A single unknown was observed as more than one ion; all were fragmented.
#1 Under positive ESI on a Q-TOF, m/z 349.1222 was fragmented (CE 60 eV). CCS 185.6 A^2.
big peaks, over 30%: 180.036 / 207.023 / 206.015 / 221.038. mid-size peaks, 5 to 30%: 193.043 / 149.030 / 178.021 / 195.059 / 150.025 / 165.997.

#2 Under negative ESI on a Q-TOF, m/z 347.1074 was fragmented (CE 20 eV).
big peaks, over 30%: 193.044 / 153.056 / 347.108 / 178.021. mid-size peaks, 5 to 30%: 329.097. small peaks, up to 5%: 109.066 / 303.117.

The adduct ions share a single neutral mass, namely 348.1149 from 349.1222 as [M+H]+, 348.1147 from 347.1074 as [M-H]-.
Question: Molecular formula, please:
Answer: C17H20N2O4S
Question: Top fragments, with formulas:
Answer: from the [M-H]- precursor, 329.097 C17H17N2O3S-, 193.044 C9H9N2OS-, 178.021 C8H6N2OS-, 153.056 C8H9O3-, 109.066 C7H9O-
Question: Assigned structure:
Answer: COc1cc2nc(C)sc2cc1NC(=O)CC1(C(=O)O)CCCC1
